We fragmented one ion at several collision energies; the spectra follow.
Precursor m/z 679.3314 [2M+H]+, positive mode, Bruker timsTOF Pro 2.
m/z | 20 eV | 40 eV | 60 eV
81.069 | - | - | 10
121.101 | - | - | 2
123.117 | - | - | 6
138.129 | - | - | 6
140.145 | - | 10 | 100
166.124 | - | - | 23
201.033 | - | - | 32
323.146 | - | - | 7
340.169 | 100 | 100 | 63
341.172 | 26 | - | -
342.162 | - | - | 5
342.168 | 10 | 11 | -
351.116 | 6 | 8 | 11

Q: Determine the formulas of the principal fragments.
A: 201.033 C7H9N2O3S+; 166.124 C10H16NO+; 140.145 C9H18N+; 81.069 C6H9+
Q: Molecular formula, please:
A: C16H25N3O3S
Q: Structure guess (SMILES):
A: Cc1[nH]c(C(=O)N2CCCC2C2CCCC2)c(C)c1S(N)(=O)=O
